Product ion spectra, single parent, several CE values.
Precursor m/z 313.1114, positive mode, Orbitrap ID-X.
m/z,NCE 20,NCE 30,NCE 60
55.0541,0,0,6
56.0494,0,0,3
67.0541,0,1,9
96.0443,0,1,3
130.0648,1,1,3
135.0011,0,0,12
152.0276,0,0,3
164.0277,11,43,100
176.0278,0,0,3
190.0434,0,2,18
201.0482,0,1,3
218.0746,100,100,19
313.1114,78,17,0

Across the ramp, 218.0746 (C11H12N3S+) is the base peak at the low end and 164.0277 (C7H6N3S+) at the high end.
Precursor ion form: [M+H]+
Top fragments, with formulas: 218.0746 C11H12N3S+, 190.0434 C9H8N3S+, 164.0277 C7H6N3S+, 135.0011 C6H3N2S+
What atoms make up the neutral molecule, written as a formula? C16H16N4OS
2D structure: C1CN(c2ncnc3sccc23)CC1COc1ccccn1
Known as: 2-[(1-{thieno[2,3-d]pyrimidin-4-yl}pyrrolidin-3-yl)methoxy]pyridine
